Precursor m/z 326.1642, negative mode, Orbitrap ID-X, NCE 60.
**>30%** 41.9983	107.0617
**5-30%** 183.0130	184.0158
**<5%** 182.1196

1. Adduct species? [M+Cl]-
2. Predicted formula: C16H25N3O2
3. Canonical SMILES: Cc1cnccc1NC(=O)NC(C)(CO)C1CCCCC1
